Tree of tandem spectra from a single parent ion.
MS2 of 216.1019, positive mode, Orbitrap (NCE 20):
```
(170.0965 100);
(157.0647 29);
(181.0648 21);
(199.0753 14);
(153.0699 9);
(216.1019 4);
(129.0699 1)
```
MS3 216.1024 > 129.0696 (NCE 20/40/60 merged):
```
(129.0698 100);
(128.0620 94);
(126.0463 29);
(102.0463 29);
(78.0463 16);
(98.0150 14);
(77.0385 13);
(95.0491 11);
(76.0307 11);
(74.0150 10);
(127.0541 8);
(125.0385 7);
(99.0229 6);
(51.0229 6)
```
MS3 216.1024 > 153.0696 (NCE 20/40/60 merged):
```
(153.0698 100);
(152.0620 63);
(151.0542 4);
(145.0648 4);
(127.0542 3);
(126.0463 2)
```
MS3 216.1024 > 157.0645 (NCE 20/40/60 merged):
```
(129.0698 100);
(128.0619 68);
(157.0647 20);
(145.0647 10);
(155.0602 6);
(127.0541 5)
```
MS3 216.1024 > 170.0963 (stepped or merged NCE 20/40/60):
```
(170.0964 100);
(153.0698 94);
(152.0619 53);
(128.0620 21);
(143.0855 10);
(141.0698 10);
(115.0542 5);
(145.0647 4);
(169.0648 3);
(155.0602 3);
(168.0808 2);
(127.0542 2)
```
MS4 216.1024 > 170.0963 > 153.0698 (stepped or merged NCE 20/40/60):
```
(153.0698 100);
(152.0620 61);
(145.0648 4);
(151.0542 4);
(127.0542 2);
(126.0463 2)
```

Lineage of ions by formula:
C13H14NO2+ -(C3H5NO2)-> C10H9+
C13H14NO2+ -(CH5NO2)-> C12H9+
C13H14NO2+ -(C2H5NO)-> C11H9O+
C13H14NO2+ -(CH2O2)-> C12H12N+ -(H3N)-> C12H9+
ADDUCT	[M+H]+
FORMULA	C13H13NO2
SMILES	NC(Cc1ccc2ccccc2c1)C(=O)O
NAME	3-(2-Naphthyl)-L-alanine
